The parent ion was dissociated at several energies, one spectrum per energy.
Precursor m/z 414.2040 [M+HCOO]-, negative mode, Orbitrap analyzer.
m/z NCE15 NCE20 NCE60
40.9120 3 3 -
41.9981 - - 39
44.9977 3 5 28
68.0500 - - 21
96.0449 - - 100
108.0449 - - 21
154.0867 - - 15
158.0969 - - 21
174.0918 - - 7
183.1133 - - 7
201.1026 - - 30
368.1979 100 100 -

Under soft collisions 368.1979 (C21H26N3O3-) leads; under hard collisions 96.0449 (C5H6NO-) leads.
1. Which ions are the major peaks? 368.1979 C21H26N3O3-, 201.1026 C12H13N2O-, 158.0969 C11H12N-, 154.0867 C8H12NO2-, 108.0449 C6H6NO-, 96.0449 C5H6NO-, 68.0500 C4H6N-, 41.9981 CNO-
2. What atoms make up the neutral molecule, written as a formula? C21H27N3O3
3. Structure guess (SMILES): CCc1cccc2c(CC(=O)N3CCC4(CC3)NC(=O)C(CC)O4)c[nH]c12
